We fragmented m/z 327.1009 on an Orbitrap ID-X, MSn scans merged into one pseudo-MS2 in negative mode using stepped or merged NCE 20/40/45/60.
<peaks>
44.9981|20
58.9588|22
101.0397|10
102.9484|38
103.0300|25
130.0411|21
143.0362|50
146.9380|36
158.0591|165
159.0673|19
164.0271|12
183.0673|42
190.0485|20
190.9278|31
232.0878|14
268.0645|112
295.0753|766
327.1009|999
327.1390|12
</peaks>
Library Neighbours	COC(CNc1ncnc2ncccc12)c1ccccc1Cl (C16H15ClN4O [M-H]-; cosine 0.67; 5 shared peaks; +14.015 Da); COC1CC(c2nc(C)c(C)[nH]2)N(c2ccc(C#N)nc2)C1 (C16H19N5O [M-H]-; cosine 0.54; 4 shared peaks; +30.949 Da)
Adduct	[M-H]-
Candidate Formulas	C17H16F4O2 (-1.4 ppm), C17H17ClN4O (-2.8 ppm), C14H17FN2O6 (+3.4 ppm); 36 CHNOPSFCl formulas within 5 ppm
Formula	C17H17ClN4O
Fragments	295.0753 C16H12ClN4-, 268.0645 C15H11ClN3-, 183.0673 C10H7N4-, 158.0591 C8H6N4-, 143.0362 C7H3N4-
Neutral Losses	CH4O (methanol) to 295.0753
Smiles	COC(C)(CNc1ncnc2cnccc12)c1cccc(Cl)c1
